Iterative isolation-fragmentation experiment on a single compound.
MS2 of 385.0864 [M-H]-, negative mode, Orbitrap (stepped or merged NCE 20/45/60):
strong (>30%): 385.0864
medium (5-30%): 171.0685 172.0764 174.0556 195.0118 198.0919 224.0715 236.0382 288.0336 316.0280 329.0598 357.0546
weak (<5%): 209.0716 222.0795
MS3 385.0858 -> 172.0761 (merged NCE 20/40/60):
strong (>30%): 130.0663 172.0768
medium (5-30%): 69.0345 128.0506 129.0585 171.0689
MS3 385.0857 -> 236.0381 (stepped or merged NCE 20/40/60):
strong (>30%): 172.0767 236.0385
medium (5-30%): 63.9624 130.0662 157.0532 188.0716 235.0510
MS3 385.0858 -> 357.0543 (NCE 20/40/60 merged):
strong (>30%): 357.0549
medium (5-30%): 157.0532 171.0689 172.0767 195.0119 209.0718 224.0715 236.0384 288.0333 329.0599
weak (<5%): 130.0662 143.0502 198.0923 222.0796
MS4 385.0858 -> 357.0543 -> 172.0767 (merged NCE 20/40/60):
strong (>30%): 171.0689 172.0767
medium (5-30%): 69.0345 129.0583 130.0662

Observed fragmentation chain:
C19H17N2O5S- -(C8H7NO4S)-> C11H10NO-
C19H17N2O5S- -(C8H7NO2)-> C11H10NO3S-
C19H17N2O5S- -(C2H4)-> C17H13N2O5S- -(C6H3NO4S)-> C11H10NO-
Q: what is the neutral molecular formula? C19H18N2O5S
Candidate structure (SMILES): Cc1noc(C)c1-c1ccc(S(=O)(=O)Nc2ccc3c(c2)OCCO3)cc1
What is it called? N-(2,3-DIHYDRO-1,4-BENZODIOXIN-6-YL)-4-(3,5-DIMETHYL-1,2-OXAZOL-4-YL)BENZENE-1-SULFONAMIDE
